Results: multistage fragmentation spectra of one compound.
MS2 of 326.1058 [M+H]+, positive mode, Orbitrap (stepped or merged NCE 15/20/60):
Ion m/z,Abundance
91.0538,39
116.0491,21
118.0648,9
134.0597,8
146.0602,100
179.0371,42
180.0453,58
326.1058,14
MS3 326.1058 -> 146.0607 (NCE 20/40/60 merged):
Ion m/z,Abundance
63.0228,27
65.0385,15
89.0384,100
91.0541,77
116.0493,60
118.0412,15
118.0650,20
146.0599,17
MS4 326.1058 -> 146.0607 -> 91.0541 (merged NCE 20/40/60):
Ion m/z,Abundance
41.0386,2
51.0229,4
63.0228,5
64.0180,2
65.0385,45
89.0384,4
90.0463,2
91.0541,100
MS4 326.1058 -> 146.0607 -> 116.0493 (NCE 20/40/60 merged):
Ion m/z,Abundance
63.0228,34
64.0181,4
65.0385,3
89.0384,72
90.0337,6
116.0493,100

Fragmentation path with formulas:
C18H17ClN3O+ -(C9H9ClN2)-> C9H8NO+ -(C2HNO)-> C7H7+
C18H17ClN3O+ -(C9H9ClN2)-> C9H8NO+ -(CH2O)-> C8H6N+
Suggest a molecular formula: C18H16ClN3O
What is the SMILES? c1cc(Cl)ccc1C1=NN(C(C#N)c2ccccc2OC)CC1
